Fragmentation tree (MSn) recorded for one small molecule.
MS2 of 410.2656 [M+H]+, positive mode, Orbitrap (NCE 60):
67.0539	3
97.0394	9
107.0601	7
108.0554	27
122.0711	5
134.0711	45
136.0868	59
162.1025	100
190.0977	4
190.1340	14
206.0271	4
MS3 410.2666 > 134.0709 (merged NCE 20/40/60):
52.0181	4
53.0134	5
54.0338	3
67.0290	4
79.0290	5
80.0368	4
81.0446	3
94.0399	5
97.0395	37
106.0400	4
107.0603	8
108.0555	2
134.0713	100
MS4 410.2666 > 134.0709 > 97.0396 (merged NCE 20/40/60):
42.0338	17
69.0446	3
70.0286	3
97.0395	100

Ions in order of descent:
C22H32N7O+ -(C15H24N4O)-> C7H8N3+
- Suggest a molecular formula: C22H31N7O
- In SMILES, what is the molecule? Cc1cc(N2CCC(N(C)C(=O)C3CCCN(c4ncccn4)C3)CC2)nc(C)n1
